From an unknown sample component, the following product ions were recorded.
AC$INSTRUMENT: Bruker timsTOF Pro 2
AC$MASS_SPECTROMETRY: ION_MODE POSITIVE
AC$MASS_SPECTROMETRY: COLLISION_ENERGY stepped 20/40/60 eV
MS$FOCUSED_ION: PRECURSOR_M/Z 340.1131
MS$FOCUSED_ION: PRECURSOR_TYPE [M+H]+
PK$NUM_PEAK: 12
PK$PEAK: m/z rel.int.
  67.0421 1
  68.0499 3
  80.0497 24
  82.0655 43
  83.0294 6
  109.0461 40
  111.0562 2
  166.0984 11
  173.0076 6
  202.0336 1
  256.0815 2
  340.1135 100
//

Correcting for [M+H]+, the parent compound comes out at 340.1131 - 1.0073 = 339.1058 Da.
75 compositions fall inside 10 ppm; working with C15H18FN3O3S (+1.6 ppm; RDBE 8).
Observed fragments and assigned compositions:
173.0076 C7H6FO2S+, loss of C8H13N3O
109.0461 C7H6F+, loss of C8H13N3O3S; fluorobenzyl
82.0655 C5H8N+, loss of C10H11FN2O3S
80.0497 C5H6N+, loss of C10H13FN2O3S
68.0499 C4H6N+, loss of C11H13FN2O3S
Solution: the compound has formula C15H18FN3O3S and SMILES Cc1cc(F)cc(S(=O)(=O)N2CCC(c3nc(C)no3)CC2)c1.
